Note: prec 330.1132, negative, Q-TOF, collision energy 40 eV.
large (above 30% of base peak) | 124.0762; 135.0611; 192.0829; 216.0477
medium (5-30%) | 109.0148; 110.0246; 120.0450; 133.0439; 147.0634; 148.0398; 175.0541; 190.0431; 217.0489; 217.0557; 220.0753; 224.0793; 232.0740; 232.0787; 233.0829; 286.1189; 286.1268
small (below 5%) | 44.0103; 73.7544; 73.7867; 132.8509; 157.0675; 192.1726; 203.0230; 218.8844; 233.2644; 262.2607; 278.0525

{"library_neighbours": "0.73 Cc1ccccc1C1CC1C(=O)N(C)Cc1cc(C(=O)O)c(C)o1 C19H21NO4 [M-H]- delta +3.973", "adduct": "[M-H]-", "neutral_mass": "331.1220", "formula": "C18H18FNO4", "groups": "carboxylic acid, amide, benzene ring, furan, aryl fluoride", "smiles": "Cc1oc(CN(C)C(=O)C2CC2c2ccc(F)cc2)cc1C(=O)O"}
